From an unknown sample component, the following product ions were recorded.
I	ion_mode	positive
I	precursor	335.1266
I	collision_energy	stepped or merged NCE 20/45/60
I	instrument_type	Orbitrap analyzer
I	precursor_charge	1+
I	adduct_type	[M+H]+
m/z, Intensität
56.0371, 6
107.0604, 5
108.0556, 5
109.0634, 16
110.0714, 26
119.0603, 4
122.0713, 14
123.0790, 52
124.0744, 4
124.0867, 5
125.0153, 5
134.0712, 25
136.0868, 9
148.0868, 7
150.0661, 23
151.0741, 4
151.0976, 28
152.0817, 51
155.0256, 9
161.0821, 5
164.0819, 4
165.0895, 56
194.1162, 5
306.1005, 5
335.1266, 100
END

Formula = C16H19ClN4O2
Smiles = Cc1cc(Cl)ccc1OCC(=O)Nc1cn[nH]c1C1CCNC1
